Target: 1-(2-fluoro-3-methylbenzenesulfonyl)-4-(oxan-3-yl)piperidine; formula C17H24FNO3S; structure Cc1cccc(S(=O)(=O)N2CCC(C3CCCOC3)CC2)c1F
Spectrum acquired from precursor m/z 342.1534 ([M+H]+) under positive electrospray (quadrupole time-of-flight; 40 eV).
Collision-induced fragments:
70.0653 13 C4H8N+
82.0654 42 C5H8N+
83.0729 38 C5H9N+
84.0809 61 C5H10N+
85.0648 15 C5H9O+
85.0885 26 C5H11N+
96.0811 100 C6H10N+
98.0964 22 C6H12N+
109.0450 38 C7H6F+
110.0967 85 C7H12N+
124.1124 38 C8H14N+
125.1200 77 C8H15N+
126.0921 11 C7H12NO+
126.1278 87 C8H16N+
138.1280 28 C9H16N+
140.1074 19 C8H14NO+
152.1434 29 C10H18N+
154.1231 18 C9H16NO+
168.1391 35 C10H18NO+
173.0071 32 C7H6FO2S+
CCS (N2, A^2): 177.2
